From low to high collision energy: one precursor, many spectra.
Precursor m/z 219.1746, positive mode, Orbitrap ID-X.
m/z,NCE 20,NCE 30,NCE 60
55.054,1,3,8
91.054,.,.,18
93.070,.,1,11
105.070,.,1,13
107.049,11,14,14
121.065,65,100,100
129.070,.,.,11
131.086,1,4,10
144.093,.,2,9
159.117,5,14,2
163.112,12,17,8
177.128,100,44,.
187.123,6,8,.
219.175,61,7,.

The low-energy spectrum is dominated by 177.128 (C12H17O+), the high-energy spectrum by 121.065 (C8H9O+).
Ion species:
[M+H]+
Main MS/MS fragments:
177.128 C12H17O+, 163.112 C11H15O+, 159.117 C12H15+, 129.070 C10H9+, 121.065 C8H9O+, 107.049 C7H7O+, 105.070 C8H9+, 93.070 C7H9+
Molecular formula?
C15H22O
What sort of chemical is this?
Prenol lipids / Sesquiterpenoids
Can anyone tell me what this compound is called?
Aristolone
Assigned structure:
CC1CCCC2=CC(=O)C3C(C3(C)C)C21C
